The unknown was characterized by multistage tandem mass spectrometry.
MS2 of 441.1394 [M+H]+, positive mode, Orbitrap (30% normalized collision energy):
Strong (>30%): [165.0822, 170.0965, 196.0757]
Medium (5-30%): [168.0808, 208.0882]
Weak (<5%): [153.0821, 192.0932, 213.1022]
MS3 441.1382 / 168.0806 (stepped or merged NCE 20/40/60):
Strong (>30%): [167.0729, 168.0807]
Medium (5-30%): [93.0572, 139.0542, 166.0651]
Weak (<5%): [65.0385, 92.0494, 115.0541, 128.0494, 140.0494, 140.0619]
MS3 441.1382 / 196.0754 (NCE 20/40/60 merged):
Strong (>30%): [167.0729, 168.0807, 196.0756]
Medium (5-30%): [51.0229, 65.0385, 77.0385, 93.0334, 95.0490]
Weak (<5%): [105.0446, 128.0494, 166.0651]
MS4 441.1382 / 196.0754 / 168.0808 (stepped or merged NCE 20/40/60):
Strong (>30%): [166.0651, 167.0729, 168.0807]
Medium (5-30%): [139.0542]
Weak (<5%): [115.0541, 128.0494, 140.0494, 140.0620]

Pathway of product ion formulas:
C22H22FN4O3S+, minus C10H12FN3O3S gives C12H10N+
C22H22FN4O3S+, minus C9H12FN3O2S gives C13H10NO+, minus CO gives C12H10N+
Give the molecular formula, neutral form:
C22H21FN4O3S
Identify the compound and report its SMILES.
c1ccccc1N(C(=O)NCCN1c2cc(F)ccc2N(C)S1(=O)=O)c1ccccc1
